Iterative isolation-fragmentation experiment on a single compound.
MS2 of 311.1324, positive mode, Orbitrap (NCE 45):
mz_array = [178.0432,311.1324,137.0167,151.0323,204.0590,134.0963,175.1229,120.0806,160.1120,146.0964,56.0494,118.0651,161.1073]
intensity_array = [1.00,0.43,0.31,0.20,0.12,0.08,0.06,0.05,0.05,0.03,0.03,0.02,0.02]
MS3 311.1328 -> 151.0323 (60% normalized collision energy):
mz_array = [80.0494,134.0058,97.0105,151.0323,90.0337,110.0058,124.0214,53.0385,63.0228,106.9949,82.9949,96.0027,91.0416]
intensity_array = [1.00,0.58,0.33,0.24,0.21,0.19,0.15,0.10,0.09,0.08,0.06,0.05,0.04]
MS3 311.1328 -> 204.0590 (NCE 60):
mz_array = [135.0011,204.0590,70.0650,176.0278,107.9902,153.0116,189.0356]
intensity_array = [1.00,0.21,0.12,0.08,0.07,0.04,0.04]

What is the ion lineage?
C17H19N4S+ -(C7H9N)-> C10H10N3S+
ADDUCT: [M+H]+
FORMULA: C17H18N4S
SMILES: Cc1cccc(N2CCN(c3ncnc4ccsc34)CC2)c1
